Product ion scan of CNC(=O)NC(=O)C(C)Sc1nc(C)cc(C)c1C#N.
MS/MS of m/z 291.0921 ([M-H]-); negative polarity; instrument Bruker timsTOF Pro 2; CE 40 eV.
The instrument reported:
strong (>30%): 73.0404 [C2H5N2O-] 191.0640 [C10H11N2S-] 187.0324 [C10H7N2S-] 138.0388 [C7H8NS-]
medium (5-30%): 217.0422 [C11H9N2OS-] 191.0609 187.0373 131.0615 [C8H7N2-] 217.0500 163.0304
CCS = 169.9
